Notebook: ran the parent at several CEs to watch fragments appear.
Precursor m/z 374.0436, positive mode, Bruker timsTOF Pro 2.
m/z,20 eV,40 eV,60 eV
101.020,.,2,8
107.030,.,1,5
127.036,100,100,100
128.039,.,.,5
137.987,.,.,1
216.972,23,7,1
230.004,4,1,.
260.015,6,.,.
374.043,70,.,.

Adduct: [M+H]+
Fragments: 216.972 C8H6ClO3S+; 127.036 C7H5F2+
Formula: C16H14ClF2NO3S
Smiles: c1c(F)ccc(CN(C)C(=O)c2cc(S(C)(=O)=O)ccc2Cl)c1F
